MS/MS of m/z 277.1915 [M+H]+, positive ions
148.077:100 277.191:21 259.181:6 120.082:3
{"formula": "C16H24N2O2", "fragments": "259.181 C16H23N2O+; 148.077 C9H10NO+; 120.082 C8H10N+", "smiles": "O=C(CCCc1ccccn1)NCC1CCCCC1O", "instrument": "Bruker timsTOF Pro 2", "collision_energy": "20 eV", "ccs": "169.9"}
